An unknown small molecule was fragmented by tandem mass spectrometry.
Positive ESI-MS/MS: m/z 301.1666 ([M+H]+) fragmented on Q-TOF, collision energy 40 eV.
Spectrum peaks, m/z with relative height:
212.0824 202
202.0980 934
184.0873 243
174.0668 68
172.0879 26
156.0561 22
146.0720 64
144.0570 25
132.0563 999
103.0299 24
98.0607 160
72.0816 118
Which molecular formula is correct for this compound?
C16H20N4O2
Assigned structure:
N#Cc1ccnc(N2CCCC(O)(C(=O)N3CCCC3)C2)c1
